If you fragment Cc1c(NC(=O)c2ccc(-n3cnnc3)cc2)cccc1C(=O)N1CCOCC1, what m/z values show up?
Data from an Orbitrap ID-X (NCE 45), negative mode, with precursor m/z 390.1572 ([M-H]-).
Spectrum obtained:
strong (>30%): 117.045
medium (5-30%): 68.025 176.035 245.092 372.147 390.157
weak (<5%): 41.998 132.045
